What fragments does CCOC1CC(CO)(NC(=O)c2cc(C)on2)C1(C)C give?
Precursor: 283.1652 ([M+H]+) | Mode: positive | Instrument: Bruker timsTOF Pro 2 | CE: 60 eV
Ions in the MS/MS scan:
[77.039, 100],[78.046, 5],[79.055, 13],[80.050, 9],[81.070, 12],[83.087, 4],[91.055, 86],[93.058, 30],[93.070, 16],[94.066, 40],[95.049, 4],[95.074, 4],[105.070, 4],[106.066, 16],[108.081, 29],[109.090, 5],[110.024, 97],[111.079, 8],[143.062, 5],[156.068, 4]
